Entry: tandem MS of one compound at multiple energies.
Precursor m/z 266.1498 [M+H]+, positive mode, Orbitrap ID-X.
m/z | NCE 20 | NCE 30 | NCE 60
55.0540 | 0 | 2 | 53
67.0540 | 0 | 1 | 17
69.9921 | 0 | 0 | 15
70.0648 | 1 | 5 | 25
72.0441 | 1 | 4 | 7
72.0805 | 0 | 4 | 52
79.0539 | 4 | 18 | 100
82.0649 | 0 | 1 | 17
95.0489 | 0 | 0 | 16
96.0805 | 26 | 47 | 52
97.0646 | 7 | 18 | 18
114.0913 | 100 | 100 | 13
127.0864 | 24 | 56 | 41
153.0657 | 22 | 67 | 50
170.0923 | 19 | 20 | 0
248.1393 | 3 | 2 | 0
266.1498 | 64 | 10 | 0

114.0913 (C6H12NO+) rules the low-energy spectrum, and 79.0539 (C6H7+) rules the high-energy one.
Which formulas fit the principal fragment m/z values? 170.0923 C7H12N3O2+; 153.0657 C7H9N2O2+; 127.0864 C6H11N2O+; 114.0913 C6H12NO+; 97.0646 C6H9O+; 96.0805 C6H10N+; 95.0489 C6H7O+; 82.0649 C5H8N+. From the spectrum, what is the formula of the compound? C13H19N3O3. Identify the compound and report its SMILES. CC(C)c1cc(NC(=O)NC2CC3CCC2O3)no1.
